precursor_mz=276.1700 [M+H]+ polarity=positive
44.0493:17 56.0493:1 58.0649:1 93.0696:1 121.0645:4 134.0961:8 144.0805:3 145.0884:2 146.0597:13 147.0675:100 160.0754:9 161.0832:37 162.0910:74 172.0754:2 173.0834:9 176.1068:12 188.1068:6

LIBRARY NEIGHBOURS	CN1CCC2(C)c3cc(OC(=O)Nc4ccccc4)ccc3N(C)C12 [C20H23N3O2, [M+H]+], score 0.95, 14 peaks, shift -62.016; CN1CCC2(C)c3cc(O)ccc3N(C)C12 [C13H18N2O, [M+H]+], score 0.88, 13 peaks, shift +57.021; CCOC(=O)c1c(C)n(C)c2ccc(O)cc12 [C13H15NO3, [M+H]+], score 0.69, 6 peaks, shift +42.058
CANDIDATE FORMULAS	C10H22ClN7 (+0.7 ppm), C10H21F4N3O (+2.4 ppm), C15H21N3O2 (-2.4 ppm), C8H18FN9O (+3.2 ppm), C8H21N9S (-4.9 ppm)
FORMULA	C15H21N3O2
FRAGMENTS	176.1068 C11H14NO+; 173.0834 C11H11NO+; 162.0910 C10H12NO+; 161.0832 C10H11NO+; 160.0754 C10H10NO+; 147.0675 C9H9NO+; 146.0597 C9H8NO+; 44.0493 C2H6N+
CLASS	Organoheterocyclic compounds > Indoles and derivatives > Pyrroloindoles
NAME	physostigmine
SMILES	CNC(=O)Oc1ccc2c(c1)C1(C)CCN(C)C1N2C
MAIN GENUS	Streptomyces
INSTRUMENT	Orbitrap ID-X
COLLISION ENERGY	NCE 60%
